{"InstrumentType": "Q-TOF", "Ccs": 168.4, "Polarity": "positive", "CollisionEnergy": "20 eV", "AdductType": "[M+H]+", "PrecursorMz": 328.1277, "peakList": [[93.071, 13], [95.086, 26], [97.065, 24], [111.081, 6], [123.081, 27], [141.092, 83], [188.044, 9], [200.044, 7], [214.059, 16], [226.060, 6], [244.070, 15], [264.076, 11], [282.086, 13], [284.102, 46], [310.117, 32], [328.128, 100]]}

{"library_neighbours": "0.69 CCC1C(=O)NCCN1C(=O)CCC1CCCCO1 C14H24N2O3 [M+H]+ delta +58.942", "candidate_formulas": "C8H16F3N9S (+0.8 ppm), C9H21N5O6S (-2.5 ppm), C15H16F3N3O2 (+2.9 ppm), C10H17N9O2S (-6.6 ppm), C10H19F2N5O3S (+8.4 ppm); 52 CHNOPSFCl formulas within 10 ppm", "formula": "C15H16F3N3O2", "neutral_losses": "H2O (water) to 310.117", "smiles": "N#Cc1ccc(C(F)(F)F)nc1NC1CCOC2(CCOC2)C1"}
